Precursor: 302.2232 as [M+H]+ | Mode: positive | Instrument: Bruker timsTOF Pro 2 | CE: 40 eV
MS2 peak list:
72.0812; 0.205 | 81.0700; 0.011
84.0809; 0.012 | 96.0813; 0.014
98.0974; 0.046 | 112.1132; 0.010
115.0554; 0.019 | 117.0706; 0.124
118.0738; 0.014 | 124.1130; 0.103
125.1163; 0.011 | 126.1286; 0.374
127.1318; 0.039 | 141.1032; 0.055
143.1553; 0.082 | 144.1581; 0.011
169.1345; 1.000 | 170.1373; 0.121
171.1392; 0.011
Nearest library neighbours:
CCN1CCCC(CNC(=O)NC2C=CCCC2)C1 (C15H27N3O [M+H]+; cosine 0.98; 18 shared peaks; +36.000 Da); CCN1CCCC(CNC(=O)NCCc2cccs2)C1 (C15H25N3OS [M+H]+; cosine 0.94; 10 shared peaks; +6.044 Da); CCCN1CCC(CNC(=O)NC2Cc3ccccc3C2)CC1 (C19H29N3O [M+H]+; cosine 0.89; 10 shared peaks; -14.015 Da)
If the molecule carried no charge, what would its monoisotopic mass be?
301.2154
Molecular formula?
C18H27N3O
Annotate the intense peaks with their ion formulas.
169.1345 C9H17N2O+, 126.1286 C8H16N+, 124.1130 C8H14N+, 117.0706 C9H9+, 72.0812 C4H10N+
Structure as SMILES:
CCN1CCCC(CNC(=O)NC2Cc3ccccc3C2)C1
Substance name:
3-(2,3-dihydro-1H-inden-2-yl)-1-[(1-ethylpiperidin-3-yl)methyl]urea
